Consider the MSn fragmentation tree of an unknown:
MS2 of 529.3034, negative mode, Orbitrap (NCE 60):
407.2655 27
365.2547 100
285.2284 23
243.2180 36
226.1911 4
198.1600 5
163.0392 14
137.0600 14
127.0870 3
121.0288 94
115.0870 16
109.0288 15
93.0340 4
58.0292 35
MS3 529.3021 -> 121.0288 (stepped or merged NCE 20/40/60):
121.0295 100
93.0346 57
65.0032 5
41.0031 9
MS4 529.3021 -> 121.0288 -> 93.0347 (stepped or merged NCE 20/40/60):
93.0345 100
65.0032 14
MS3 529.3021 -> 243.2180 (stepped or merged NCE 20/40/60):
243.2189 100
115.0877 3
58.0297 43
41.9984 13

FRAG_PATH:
C28H41N4O6- -(C21H36N4O4)-> C7H5O2- -(CO)-> C6H5O-
C28H41N4O6- -(C16H14O5)-> C12H27N4O-
{"adduct": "[M-H]-", "formula": "C28H42N4O6", "name": "Kukoamine A", "smiles": "O=C(CCc1ccc(O)c(O)c1)NCCCNCCCCNCCCNC(=O)CCc1ccc(O)c(O)c1"}
